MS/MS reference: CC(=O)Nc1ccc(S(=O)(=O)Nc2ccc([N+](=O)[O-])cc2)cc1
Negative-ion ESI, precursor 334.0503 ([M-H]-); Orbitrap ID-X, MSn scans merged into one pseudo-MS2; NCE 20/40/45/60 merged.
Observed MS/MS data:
+++ [30-100%] at m/z 334.048.
++ [5-30%] at m/z 45.993,133.053,134.061,136.028,137.035,149.048,198.023,227.069,270.087.
+ [0-5%] at m/z 92.050,107.037,135.020,180.069,197.072,228.077.
